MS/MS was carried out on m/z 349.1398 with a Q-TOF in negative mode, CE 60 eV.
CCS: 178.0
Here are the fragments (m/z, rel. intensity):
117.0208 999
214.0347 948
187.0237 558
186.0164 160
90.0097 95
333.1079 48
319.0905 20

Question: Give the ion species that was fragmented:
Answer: [M-H]-
Question: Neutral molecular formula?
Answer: C16H17F3N6
Question: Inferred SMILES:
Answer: CN(C)c1cccc(CN(C)c2nc(C(F)(F)F)nc3[nH]cnc23)c1
